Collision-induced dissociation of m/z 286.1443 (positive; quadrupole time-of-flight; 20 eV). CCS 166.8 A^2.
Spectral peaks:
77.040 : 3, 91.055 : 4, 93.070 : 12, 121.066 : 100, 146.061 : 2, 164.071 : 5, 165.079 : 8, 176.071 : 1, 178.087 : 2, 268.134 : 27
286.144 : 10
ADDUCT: [M+H]+
PRECURSOR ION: C17H20NO3+
NEUTRAL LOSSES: H2O (water) to 268.134
DIAGNOSTIC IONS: 91.055 = benzyl/tropylium, 77.040 = phenyl
FORMULA: C17H19NO3
SMILES: c12ccccc1N(Cc1ccc(CO)cc1)CC(CO)O2
